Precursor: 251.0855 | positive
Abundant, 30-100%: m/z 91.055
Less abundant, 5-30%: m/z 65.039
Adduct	[M+H-CH3OH]+
Neutral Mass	282.1038
Formula	C13H18N2O3S
Precursor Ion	C12H15N2O2S+
Smiles	S(=O)(=O)(c1ccc(C)cc1)N(CCC#N)CCOC
Name	N-(2-cyanoethyl)-N-(2-methoxyethyl)-4-methylbenzene-1-sulfonamide
Instrument	Bruker timsTOF Pro 2
Collision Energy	40 eV
Ccs	150.4
